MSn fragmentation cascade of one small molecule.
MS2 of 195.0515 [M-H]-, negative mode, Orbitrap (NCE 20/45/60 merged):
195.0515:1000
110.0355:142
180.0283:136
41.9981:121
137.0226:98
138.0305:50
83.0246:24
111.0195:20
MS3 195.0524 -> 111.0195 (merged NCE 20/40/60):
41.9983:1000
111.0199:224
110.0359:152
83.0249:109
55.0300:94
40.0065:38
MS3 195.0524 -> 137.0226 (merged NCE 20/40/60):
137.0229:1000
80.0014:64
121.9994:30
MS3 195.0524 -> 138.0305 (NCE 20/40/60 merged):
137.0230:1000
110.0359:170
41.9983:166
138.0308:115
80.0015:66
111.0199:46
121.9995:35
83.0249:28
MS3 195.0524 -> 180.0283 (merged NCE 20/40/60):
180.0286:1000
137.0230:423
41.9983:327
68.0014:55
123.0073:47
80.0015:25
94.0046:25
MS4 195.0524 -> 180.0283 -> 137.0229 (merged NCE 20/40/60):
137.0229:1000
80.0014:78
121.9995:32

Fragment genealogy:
C7H7N4O3- -(C2H3NO)-> C5H4N3O2-
C7H7N4O3- -(CH3)-> C6H4N4O3- -(CHNO)-> C5H3N3O2-
1. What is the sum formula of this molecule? C7H8N4O3
2. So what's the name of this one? 1,3-Dimethyluric acid
3. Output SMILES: Cn1c(=O)c2[nH]c(=O)[nH]c2n(C)c1=O
